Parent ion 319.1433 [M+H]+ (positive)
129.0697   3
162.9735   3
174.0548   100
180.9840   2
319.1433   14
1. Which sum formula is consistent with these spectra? C20H18N2O2
2. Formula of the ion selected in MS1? C20H19N2O2+
3. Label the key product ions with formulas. 174.0548 C10H8NO2+; 129.0697 C10H9+
4. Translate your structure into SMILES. COc1c(C(=O)N2CC=C(c3ccccc3)C2)[nH]c2ccccc12
5. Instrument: Orbitrap ID-X
6. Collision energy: NCE 20
